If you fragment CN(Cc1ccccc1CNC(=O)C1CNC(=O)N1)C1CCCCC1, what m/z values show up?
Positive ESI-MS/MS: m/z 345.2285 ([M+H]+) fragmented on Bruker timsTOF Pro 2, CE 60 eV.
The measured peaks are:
strong (>30%): 105.0701 120.0813 130.0658 132.0815
medium (5-30%): 85.0398 91.0545 93.0702 115.0548 118.0651 146.0606 203.0819
